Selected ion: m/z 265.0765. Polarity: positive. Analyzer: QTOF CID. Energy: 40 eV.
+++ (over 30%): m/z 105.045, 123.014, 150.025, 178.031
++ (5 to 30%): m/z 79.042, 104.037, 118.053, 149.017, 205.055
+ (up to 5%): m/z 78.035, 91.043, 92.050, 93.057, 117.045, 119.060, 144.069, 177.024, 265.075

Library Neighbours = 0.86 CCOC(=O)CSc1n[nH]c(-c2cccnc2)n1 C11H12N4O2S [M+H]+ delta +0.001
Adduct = [M+H]+
Formula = C11H12N4O2S
Groups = ester, methoxy, thioether, pyridine
Smiles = c1ccc(-c2nc(SC(C)C(=O)OC)n[nH]2)cn1
Name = methyl 2-{[5-(pyridin-3-yl)-1H-1,2,4-triazol-3-yl]sulfanyl}propanoate
